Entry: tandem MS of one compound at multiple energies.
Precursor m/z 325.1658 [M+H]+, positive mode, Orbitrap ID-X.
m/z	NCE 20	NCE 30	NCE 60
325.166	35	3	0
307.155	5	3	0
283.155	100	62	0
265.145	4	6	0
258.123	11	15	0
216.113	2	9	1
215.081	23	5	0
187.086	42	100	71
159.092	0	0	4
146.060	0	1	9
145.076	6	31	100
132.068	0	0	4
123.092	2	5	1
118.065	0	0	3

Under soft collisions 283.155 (C16H19N4O+) leads; under hard collisions 145.076 (C9H9N2+) leads.
formula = C18H20N4O2
smiles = CC(=O)Nc1cccc2c1ccn2CC(=O)NCCn1cccc1
name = 2-[4-(acetylamino)-1H-indol-1-yl]-N-[2-(1H-pyrrol-1-yl)ethyl]acetamide
